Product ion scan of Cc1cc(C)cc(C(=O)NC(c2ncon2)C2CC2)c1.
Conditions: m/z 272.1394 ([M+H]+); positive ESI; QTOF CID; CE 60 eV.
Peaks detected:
**over 30%** 77.0389 [C6H5+], 79.0546, 103.0549 [C8H7+], 105.0705 [C8H9+]
**5 to 30%** 78.0340 [C5H4N+], 133.0654 [C9H9O+]
**up to 5%** 91.0549 [C7H7+]
